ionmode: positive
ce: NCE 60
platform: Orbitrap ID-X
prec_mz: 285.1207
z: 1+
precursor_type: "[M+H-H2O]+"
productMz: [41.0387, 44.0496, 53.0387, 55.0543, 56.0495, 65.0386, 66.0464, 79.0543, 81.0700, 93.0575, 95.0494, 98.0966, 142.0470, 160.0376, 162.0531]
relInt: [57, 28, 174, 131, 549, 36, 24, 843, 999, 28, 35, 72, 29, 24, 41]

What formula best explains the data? C14H17F3N2O2. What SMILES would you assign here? C(F)(F)(F)c1cccc(NC(=O)NCCC(O)C2CC2)c1.
